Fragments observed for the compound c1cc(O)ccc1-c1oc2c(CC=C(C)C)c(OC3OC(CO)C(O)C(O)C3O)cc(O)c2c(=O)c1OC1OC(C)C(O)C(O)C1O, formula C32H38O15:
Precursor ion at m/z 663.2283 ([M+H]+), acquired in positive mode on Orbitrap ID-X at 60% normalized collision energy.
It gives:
# LOW (up to 5%)
57.0333
# MID (5 to 30%)
71.0489, 85.0281, 355.1176
# HIGH (over 30%)
299.0551
